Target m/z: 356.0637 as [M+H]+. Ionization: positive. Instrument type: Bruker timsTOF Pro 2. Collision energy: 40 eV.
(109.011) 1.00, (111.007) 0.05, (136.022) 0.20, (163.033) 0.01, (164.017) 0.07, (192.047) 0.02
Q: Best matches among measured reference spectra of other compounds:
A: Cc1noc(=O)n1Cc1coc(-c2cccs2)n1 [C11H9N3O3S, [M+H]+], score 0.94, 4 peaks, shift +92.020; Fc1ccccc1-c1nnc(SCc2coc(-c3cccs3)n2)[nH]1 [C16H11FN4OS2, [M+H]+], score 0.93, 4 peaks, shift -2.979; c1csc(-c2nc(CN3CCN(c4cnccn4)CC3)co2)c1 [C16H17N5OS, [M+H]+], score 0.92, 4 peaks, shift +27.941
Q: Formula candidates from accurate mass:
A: C16H13N5OS2 (+0.8 ppm), C14H20Cl2FNO2S (-3.3 ppm), C16H16ClFNO3P (+6.7 ppm); 122 CHNOPSFCl formulas within 10 ppm
Q: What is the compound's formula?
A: C16H13N5OS2
Q: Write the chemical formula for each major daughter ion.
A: 164.017 C8H6NOS+, 136.022 C7H6NS+
Q: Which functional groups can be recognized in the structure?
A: thioether, pyridine, thiophene
Q: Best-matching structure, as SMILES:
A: Cn1c(SCc2coc(-c3cccs3)n2)nnc1-c1ccncc1
